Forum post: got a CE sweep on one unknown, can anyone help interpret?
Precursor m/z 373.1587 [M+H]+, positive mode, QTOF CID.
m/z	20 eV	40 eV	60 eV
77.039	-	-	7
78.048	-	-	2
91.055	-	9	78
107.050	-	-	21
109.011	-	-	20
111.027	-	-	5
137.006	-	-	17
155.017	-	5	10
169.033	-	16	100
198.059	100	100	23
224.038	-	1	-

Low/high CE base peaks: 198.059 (C9H12NO2S+) / 169.033 (C8H9O2S+).
From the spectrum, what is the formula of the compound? C20H24N2O3S
Structure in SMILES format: CC(CCc1ccccc1)NC(=O)N1CCS(=O)(=O)c2ccccc2C1
